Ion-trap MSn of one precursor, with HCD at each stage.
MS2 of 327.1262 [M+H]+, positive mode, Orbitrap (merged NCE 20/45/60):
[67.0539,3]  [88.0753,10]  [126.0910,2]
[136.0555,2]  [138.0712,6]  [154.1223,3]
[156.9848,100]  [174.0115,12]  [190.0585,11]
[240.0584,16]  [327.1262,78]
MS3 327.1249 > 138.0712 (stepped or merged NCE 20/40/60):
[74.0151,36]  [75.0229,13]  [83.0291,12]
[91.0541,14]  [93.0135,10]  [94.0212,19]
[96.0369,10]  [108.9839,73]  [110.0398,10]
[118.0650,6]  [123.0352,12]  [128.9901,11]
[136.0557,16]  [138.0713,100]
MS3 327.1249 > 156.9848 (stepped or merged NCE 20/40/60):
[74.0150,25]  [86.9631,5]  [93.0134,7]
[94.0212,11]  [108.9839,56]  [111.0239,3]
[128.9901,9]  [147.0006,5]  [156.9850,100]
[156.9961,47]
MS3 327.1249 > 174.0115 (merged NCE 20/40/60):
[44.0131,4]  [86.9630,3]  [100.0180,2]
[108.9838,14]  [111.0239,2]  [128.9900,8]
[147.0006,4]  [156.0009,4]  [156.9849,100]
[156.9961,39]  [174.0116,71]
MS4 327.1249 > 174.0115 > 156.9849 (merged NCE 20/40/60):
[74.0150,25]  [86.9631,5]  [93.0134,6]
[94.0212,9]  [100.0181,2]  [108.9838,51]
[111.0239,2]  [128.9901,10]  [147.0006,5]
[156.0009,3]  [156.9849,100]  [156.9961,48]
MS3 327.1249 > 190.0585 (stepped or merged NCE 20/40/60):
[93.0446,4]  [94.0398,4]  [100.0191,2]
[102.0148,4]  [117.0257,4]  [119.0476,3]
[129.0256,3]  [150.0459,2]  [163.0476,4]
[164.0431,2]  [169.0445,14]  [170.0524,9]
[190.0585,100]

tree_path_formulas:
C16H21ClFN2O2+ -(C9H18N2O)-> C7H3ClFO+
C16H21ClFN2O2+ -(C9H15NO)-> C7H6ClFNO+ -(H3N)-> C7H3ClFO+
1. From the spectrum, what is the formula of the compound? C16H20ClFN2O2
2. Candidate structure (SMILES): O=C(NCC1(N2CCOCC2)CCC1)c1c(F)cccc1Cl
